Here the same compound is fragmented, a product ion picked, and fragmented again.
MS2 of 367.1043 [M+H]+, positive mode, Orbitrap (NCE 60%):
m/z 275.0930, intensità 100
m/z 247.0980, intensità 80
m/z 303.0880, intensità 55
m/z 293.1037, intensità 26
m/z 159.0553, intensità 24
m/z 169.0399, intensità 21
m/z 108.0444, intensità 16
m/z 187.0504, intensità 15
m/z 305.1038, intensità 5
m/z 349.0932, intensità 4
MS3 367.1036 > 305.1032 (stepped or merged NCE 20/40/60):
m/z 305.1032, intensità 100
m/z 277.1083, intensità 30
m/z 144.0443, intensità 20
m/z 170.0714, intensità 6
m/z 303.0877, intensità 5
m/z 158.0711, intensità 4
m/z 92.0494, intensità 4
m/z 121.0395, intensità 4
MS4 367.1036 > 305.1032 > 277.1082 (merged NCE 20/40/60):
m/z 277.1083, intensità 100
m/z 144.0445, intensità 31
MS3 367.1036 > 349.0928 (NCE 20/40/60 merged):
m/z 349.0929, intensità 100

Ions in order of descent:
C18H15N4O5+ -(CH2O3)-> C17H13N4O2+ -(CO)-> C16H13N4O+
C18H15N4O5+ -(H2O)-> C18H13N4O4+
Formula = C18H14N4O5
Smiles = O=C(O)c1cccc(Nc2nccc(Nc3ccc(O)c(C(=O)O)c3)n2)c1
